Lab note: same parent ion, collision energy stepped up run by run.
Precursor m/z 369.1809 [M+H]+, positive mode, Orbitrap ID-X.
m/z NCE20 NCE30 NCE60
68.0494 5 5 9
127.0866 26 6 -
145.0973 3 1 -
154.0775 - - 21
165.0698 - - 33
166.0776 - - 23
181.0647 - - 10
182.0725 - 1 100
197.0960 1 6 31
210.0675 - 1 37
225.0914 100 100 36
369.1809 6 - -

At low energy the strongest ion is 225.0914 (C15H13O2+), but at high energy 182.0725 (C13H10O+) outgrows it.
Annotate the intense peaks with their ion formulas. 225.0914 C15H13O2+, 210.0675 C14H10O2+, 197.0960 C14H13O+, 182.0725 C13H10O+, 181.0647 C13H9O+, 166.0776 C13H10+, 165.0698 C13H9+, 154.0775 C12H10+. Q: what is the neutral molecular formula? C21H24N2O4. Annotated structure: C1(CC(N)=O)CN(C(=O)c2cc(OC)ccc2-c2ccccc2C)CC1O.
